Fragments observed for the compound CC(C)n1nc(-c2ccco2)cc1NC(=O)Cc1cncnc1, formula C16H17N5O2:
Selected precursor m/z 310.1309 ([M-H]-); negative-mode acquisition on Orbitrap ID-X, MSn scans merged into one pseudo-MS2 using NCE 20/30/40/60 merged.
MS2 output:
strong (>30%): 67.0301 93.0456 119.0251 310.1308
medium (5-30%): 40.0191 41.9984
weak (<5%): 91.0302
